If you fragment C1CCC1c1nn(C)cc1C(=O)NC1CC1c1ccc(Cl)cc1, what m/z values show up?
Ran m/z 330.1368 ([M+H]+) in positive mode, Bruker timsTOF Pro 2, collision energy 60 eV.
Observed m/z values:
77.039;7 C6H5+|80.050;6|82.029;11 C4H4NO+|94.065;7|95.060;5 C5H7N2+
107.060;6 C6H7N2+|109.076;5 C6H9N2+|115.055;33 C9H7+|116.062;33 C9H8+|119.061;3 C7H7N2+
125.015;8 C7H6Cl+|135.056;100 C7H7N2O+
Ion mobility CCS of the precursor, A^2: 183.9
